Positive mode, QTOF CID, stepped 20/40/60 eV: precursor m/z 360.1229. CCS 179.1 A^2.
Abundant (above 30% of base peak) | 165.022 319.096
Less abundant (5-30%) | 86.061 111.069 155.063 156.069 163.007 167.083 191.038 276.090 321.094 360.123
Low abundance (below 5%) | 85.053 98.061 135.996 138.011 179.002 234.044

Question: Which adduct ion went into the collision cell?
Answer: [M+H]+
Question: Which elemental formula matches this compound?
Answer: C17H18ClN5O2
Question: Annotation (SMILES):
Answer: Cc1noc(C2COCCN2C2CN(c3cccc(Cl)c3C#N)C2)n1
